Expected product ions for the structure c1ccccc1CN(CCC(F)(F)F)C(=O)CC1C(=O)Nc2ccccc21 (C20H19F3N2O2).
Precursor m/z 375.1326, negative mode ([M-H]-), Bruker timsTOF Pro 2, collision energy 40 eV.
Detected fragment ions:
146.0609 ... 100, 144.0453 ... 87, 116.0500 ... 30, 118.0658 ... 29, 128.0501 ... 24, 172.0401 ... 13, 202.0677 ... 7, 132.0444 ... 4, 279.1137 ... 4, 131.0367 ... 3, 182.0611 ... 2, 284.0776 ... 2
CCS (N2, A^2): 190.5
